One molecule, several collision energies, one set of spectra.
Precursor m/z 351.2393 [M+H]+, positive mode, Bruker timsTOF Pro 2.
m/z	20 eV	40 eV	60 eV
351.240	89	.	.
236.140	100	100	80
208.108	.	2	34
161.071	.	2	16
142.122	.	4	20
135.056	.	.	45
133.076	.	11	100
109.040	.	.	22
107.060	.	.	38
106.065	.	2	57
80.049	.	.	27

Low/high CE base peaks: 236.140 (C12H18N3O2+) / 133.076 (C8H9N2+).
Assign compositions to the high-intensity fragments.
236.140 C12H18N3O2+; 208.108 C10H14N3O2+; 161.071 C9H9N2O+; 142.122 C8H16NO+; 135.056 C7H7N2O+; 133.076 C8H9N2+; 109.040 C5H5N2O+; 107.060 C6H7N2+
What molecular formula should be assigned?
C18H30N4O3
Structure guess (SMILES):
CC1CN(CCN(C)C(=O)c2c[nH]nc2C2CCOCC2)CC(C)O1
